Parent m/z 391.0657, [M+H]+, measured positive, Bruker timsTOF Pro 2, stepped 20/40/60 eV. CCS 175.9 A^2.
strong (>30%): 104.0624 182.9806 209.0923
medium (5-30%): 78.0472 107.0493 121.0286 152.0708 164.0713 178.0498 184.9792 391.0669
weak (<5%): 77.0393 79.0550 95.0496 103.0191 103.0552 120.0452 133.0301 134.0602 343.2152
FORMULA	C18H19BrN2O3
SMILES	CNC(=O)c1ccc(OCC(=O)NC(C)c2ccc(Br)cc2)cc1
